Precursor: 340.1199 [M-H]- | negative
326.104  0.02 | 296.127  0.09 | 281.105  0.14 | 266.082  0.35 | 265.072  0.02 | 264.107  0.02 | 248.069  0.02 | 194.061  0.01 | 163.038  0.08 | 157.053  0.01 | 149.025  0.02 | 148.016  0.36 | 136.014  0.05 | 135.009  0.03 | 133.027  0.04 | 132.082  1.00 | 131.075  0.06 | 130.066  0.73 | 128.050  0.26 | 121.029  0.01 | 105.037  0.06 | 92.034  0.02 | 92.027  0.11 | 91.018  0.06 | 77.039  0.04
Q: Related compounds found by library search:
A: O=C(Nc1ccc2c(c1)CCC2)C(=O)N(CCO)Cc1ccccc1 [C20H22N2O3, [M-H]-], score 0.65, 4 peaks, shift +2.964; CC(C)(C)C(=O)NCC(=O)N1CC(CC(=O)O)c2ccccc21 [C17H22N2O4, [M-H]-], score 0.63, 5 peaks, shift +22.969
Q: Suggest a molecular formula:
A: C19H19NO5
Q: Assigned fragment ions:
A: 148.016 C8H4O3-; 132.082 C9H10N-; 130.066 C9H8N-
Q: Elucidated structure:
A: O(C)c1cccc(C(=O)N2CCCc3c(C(=O)O)cccc32)c1OC
Q: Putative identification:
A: 1-(2,3-dimethoxybenzoyl)-1,2,3,4-tetrahydroquinoline-5-carboxylic acid
Q: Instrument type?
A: Bruker timsTOF Pro 2
Q: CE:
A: 40 eV
Q: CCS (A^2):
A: 181.5
